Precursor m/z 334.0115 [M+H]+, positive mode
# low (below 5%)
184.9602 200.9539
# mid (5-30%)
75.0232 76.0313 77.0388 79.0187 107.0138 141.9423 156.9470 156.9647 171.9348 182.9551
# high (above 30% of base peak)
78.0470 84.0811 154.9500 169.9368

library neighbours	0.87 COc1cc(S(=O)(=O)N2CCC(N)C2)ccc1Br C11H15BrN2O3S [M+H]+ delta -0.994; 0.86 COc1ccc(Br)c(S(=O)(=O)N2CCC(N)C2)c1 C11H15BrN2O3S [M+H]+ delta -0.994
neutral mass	333.0034
formula	C12H16BrNO3S
smiles	COc1cc(S(=O)(=O)N2CCCCC2)ccc1Br
name	1-(4-bromo-3-methoxybenzenesulfonyl)piperidine
instrument	Bruker timsTOF Pro 2
collision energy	60 eV
ccs	164.3
